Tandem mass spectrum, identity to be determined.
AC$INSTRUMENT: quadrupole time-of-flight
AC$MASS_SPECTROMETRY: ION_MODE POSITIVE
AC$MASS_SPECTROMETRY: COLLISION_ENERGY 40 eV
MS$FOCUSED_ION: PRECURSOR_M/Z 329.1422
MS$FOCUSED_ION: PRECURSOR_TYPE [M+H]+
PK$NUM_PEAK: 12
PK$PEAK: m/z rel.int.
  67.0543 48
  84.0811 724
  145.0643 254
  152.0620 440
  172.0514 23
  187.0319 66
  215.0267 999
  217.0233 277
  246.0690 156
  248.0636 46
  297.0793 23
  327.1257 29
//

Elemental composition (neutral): C19H21ClN2O
Write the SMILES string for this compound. C(=O)(c1cc(-c2ccccc2)ccc1Cl)N(C)C1CCNCC1
